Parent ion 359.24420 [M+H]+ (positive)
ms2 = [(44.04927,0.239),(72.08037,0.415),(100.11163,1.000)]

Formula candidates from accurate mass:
C20H30N4O2 (+0.1 ppm), C10H28F2N10O2 (+1.2 ppm), C17H34ClF3N2 (+1.8 ppm), C13H27FN10O (+4.4 ppm), C10H31FN10OS (-5.0 ppm); 16 CHNOPSFCl formulas within 5 ppm
Based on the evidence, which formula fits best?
C20H30N4O2
What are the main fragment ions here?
100.11163 C6H14N+, 72.08037 C4H10N+, 44.04927 C2H6N+
Detected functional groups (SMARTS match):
amide; tertiary amine; benzene ring; imidazole
Best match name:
Pracinostat
Write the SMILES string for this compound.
CCCCc1nc2cc(C=CC(=O)NO)ccc2n1CCN(CC)CC
Instrument:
Orbitrap ID-X
Energy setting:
NCE 60
